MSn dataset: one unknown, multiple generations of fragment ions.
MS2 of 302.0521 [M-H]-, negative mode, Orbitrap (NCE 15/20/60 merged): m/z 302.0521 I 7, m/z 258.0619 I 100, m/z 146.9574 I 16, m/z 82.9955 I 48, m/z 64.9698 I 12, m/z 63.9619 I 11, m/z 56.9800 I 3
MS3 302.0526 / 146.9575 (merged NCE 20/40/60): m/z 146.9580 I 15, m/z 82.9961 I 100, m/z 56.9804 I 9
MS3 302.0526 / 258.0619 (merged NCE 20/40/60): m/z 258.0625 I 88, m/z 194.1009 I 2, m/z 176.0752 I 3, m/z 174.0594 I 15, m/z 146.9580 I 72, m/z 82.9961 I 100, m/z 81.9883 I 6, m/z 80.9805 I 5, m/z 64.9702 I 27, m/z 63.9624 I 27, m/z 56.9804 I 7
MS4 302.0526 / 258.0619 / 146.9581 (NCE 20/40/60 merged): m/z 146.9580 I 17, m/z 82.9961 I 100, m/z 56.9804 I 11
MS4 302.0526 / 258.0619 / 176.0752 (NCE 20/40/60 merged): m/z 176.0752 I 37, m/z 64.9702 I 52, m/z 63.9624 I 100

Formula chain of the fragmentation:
C12H16NO4S2-, minus C8H13NO2 gives C4H3O2S2-
C12H16NO4S2-, minus CO2 gives C11H16NO2S2-, minus C7H13N gives C4H3O2S2-
C12H16NO4S2-, minus CO2 gives C11H16NO2S2-, minus C4H2S gives C7H14NO2S-
1. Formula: C12H17NO4S2
2. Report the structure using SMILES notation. CC1CCCN(S(=O)(=O)c2csc(C(=O)O)c2)CC1
